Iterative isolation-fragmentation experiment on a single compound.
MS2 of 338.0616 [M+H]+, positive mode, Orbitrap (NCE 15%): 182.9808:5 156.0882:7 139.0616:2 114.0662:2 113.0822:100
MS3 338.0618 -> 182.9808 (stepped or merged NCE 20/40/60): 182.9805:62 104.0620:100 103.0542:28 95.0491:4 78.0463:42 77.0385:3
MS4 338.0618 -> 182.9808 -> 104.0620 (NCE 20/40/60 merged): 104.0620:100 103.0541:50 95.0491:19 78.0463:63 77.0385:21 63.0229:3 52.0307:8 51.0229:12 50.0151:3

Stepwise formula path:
C13H17BrN5O+ -(C5H9N5O)-> C8H8Br+ -(Br)-> C8H8+
Question: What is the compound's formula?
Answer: C13H16BrN5O
Question: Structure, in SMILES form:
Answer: Cc1nc(CNC(=O)NC(C)c2ccc(Br)cc2)n[nH]1
